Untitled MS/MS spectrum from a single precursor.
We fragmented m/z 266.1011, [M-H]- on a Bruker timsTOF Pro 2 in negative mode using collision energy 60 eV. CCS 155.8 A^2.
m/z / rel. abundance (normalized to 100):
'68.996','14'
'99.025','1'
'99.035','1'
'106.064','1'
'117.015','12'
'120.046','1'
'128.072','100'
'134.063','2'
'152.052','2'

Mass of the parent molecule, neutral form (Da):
267.1082
Give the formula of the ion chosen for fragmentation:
C11H15F3NO3-
Label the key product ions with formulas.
128.072 C6H10NO2-; 68.996 CF3-
Which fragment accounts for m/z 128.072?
C6H10NO2-
Fragment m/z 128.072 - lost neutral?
C5H5F3O
Elemental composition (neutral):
C11H16F3NO3
Unsaturation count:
3
Structural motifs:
carboxylic acid; amide; piperidine; trifluoromethyl
Inferred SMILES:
CC(CC(=O)N1CCCCC1C(=O)O)C(F)(F)F
Name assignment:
1-(4,4,4-trifluoro-3-methylbutanoyl)piperidine-2-carboxylic acid
